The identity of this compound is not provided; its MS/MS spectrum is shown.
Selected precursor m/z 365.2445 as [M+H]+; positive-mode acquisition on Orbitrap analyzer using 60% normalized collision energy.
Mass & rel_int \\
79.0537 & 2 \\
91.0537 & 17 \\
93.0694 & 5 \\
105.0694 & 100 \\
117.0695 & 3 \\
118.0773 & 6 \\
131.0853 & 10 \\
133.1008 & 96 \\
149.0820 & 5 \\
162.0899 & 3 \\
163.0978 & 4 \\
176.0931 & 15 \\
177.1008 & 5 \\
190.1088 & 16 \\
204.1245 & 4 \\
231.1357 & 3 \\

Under [M+H]+, neutral M equals 365.2445 - 1.0073 = 364.2372 Da.
Q: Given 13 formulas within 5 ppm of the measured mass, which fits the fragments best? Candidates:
C21H28N6 -0.9 ppm, 100%
C23H31F3 -1.5 ppm, 82%
C20H32N2O4 +2.8 ppm, 81%
C18H29FN6O -4.0 ppm, 100%
Fragment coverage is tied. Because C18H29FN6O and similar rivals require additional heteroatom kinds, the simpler C21H28N6 is chosen (-0.9 ppm; RDBE 11).
Taking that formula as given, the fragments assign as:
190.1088 C9H12N5+, loss of C12H17N
176.0931 C8H10N5+, loss of C13H19N
133.1008 C10H13+, loss of C11H16N6
131.0853 C10H11+, loss of C11H18N6
118.0773 C9H10+, loss of C12H19N6
105.0694 C8H9+, loss of C13H20N6
91.0537 C7H7+, loss of C14H22N6; benzyl/tropylium
Fragments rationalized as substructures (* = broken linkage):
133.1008 *Cc1ccc(C(C)C)cc1
131.0853 *Cc1ccc(C(C)C)cc1
118.0773 *c1ccc(C(C)C)cc1
91.0537 *Cc1ccc(*)cc1
Structure: CCc1nnc2cc(N3CCN(Cc4ccc(C(C)C)cc4)CC3)cnn12 (C21H28N6).
